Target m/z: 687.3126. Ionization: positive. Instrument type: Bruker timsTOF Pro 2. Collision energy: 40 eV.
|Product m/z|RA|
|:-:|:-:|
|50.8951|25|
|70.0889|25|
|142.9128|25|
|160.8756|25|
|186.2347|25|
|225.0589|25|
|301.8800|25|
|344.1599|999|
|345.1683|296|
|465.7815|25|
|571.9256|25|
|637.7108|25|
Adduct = [2M+H]+
Formula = C18H21N3O4
